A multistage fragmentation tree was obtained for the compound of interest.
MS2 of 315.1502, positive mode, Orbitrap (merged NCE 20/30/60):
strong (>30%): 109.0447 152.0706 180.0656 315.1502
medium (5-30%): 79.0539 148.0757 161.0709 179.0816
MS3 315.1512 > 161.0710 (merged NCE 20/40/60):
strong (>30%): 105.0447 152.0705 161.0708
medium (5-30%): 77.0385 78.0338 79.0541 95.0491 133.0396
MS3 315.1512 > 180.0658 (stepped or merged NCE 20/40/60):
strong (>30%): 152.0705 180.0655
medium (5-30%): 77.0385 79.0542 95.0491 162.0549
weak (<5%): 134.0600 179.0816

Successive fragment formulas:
C18H20FN2O2+ -(C9H11FO)-> C9H9N2O+
{"adduct": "[M+H]+", "formula": "C18H19FN2O2", "smiles": "CC(Cc1ccccc1F)NC(=O)c1cc2c(cn1)OCCC2"}
